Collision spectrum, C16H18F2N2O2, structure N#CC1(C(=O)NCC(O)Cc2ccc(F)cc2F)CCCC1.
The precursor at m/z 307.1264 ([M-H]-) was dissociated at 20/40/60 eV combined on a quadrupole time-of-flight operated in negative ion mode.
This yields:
Major, > 30 %: 84.0098 [C3H2NO2-], 94.0669, 127.0371 [C7H5F2-], 179.0827 [C9H11N2O2-], 192.0470 [C10H7FNO2-], 212.0533 [C10H8F2NO2-], 289.1164 [C16H15F2N2O-], 307.1273 [C16H17F2N2O2-]
Moderate, 5–30 %: 87.0241 [C7H3-], 92.0510 [C6H6N-], 107.0304 [C7H4F-], 134.0410, 149.0294, 162.0359, 164.0516 [C9H7FNO-], 174.0357 [C10H5FNO-], 194.0430 [C10H6F2NO-], 287.1199 [C16H16FN2O2-]
CCS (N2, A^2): 171.2
